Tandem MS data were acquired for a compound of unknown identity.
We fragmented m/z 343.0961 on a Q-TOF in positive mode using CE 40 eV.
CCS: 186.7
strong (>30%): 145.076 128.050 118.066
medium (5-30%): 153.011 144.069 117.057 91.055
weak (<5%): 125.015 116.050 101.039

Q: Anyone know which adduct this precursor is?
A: [M+H]+
Q: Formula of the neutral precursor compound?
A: C17H15ClN4O2
Q: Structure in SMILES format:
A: Cc1c(Cl)cccc1C(=O)Nc1ccc(-n2cc(CO)nn2)cc1
